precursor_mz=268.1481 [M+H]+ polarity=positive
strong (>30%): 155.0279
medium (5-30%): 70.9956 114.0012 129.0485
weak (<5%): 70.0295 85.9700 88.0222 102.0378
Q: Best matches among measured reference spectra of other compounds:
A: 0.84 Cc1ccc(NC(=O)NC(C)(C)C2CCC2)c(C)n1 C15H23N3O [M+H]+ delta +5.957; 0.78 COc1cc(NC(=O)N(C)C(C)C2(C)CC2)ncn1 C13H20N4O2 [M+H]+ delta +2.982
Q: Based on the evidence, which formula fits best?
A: C13H21N3OS
Q: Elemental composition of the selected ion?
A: C13H22N3OS+
Q: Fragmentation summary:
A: 155.0279 C6H7N2OS+, 129.0485 C5H9N2S+
Q: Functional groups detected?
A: urea, thiazole
Q: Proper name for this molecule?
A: 3-(2,4-dimethyl-1,3-thiazol-5-yl)-1-[(1-methylcyclopentyl)methyl]urea
Q: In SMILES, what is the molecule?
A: Cc1nc(C)c(NC(=O)NCC2(C)CCCC2)s1
Q: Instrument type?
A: Bruker timsTOF Pro 2
Q: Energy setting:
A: 40 eV
Q: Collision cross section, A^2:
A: 171.0
